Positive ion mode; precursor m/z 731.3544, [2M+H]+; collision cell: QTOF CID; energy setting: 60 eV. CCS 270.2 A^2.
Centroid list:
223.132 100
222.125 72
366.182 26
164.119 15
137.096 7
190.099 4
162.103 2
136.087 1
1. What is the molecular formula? C21H23N3O3
2. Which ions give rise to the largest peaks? 366.182 C21H24N3O3+, 222.125 C11H16N3O2+, 164.119 C9H14N3+
3. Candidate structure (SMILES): COC(=O)C1CCc2nnc(C(C)Oc3ccc4ccccc4c3)n2CC1
